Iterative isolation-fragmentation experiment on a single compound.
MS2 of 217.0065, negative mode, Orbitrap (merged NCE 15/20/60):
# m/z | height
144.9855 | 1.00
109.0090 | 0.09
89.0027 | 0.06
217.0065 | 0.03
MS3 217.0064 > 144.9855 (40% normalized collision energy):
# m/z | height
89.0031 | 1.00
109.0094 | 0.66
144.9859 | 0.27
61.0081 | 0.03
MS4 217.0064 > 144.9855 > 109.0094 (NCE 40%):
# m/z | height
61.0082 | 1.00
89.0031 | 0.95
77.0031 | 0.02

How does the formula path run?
C9H7ClFO3- -(FH5O3)-> C9H2Cl- -(ClH)-> C9H-
Adduct: [M-H]-
Formula: C9H8ClFO3
Smiles: CC(Oc1ccc(F)cc1Cl)C(=O)O
Name: 2-(2-chloro-4-fluorophenoxy)propanoic acid
